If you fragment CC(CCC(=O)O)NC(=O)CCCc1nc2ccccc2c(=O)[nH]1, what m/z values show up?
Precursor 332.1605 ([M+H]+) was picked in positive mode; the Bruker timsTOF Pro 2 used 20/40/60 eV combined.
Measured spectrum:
above 30% of base peak | 332.1606 215.0830 187.0878
5-30% | 314.1507 214.0986 173.0721 161.0721
below 5% | 170.0624 146.0608 144.0452 120.0453 118.0871 101.0604 100.0764 92.0503
Collision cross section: 179.2
